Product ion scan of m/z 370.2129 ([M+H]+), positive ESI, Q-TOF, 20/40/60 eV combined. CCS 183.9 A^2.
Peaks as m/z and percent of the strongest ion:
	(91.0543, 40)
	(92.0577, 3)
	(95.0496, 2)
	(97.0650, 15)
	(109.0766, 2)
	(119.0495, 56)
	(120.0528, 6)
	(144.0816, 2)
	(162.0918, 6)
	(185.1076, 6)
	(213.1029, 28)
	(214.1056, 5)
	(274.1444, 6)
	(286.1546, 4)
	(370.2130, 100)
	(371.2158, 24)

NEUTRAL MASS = 369.2052
PRECURSOR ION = C21H28N3O3+
FORMULA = C21H27N3O3
RDBE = 10
SMILES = Cc1cc(C)n(Cc2cccc(C(=O)N3CCOC4(CCCOC4)C3)c2)n1
